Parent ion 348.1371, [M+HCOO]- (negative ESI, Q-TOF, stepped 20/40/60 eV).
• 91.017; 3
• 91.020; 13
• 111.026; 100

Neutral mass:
303.1383
Candidate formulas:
C17H22NO2P (+0.3 ppm), C10H24Cl2FN5 (-1.3 ppm), C16H18FN3O2 (+2.0 ppm), C8H23ClFN7S (-6.3 ppm); 28 CHNOPSFCl formulas within 10 ppm
Empirical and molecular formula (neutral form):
C16H18FN3O2
What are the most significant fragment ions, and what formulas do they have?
111.026 C6H4FO-, 91.017 C6H3O-
Structure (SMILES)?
CC(CNC(=O)NCc1cccnc1)Oc1cccc(F)c1
